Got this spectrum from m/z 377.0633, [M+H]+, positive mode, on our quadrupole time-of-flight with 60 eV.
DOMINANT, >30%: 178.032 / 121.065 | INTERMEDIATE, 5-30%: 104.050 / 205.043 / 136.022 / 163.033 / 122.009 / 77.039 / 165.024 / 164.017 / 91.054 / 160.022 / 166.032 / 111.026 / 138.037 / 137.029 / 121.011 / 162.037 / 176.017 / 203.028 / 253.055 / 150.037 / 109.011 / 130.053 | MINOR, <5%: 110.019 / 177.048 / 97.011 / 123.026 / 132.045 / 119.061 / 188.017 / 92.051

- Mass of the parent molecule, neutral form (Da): 376.0551
- Predicted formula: C17H16N2O4S2
- Top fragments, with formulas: 205.043 C10H9N2OS+; 163.033 C8H7N2S+; 121.065 C8H9O+; 91.054 C7H7+; 77.039 C6H5+
- Diagnostic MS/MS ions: 91.054 = benzyl/tropylium; 77.039 = phenyl
- Which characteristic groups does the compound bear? sulfone; methoxy; benzene ring; thiophene; pyrimidine
- Structure, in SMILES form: COc1cccc(Cc2nc3sc4c(c3c(=O)[nH]2)CCS(=O)(=O)C4)c1
